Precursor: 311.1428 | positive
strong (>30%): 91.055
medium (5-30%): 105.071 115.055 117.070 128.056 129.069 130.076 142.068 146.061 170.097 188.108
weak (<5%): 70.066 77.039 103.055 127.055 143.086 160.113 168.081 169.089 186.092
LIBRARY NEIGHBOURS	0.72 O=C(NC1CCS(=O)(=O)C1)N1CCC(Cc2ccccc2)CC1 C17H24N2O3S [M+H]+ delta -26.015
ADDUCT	[M+H]+
NEUTRAL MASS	310.1351
FORMULA	C15H22N2O3S
PRECURSOR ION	C15H23N2O3S+
FRAGMENTS	170.097 C12H12N+; 117.070 C9H9+; 91.055 C7H7+
DIAGNOSTIC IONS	91.055 = benzyl/tropylium; 70.066 = pyrrolinium (proline/pyrrolidine immonium)
SMILES	CS(=O)(=O)CCNC(=O)N1CCCC1Cc1ccccc1
INSTRUMENT	Bruker timsTOF Pro 2
COLLISION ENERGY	60 eV
CCS	165.1
